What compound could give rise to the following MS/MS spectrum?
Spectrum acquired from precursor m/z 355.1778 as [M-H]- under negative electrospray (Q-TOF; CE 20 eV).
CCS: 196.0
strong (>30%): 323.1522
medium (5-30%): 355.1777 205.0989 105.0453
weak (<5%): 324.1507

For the [M-H]- case the neutral comes to 355.1778 + 1.0073 = 356.1851 Da.
For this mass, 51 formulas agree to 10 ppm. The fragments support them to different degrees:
C19H24N4O3 +0.7 ppm, 100%
C12H24N10OS -1.3 ppm, 100%
C16H25FN4O4 -2.5 ppm, 100%
C14H25ClN8O +3.1 ppm, 100%
C13H25N8O2P +3.6 ppm, 100%
Fragment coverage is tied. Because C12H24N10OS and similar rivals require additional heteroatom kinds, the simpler C19H24N4O3 is chosen (+0.7 ppm; RDBE 10).
Explained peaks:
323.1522 C18H19N4O2-, loss of methanol (CH4O)
205.0989 C11H13N2O2-, loss of C8H10N2O
105.0453 C6H5N2-, loss of C13H18N2O3
Pieces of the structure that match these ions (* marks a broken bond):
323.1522 *C1CC(c2ncc[nH]2)N(C(=O)c2ccc(OC3CCCC3)nc2)C1
Spectrum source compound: COC1CC(c2ncc[nH]2)N(C(=O)c2ccc(OC3CCCC3)nc2)C1, C19H24N4O3.
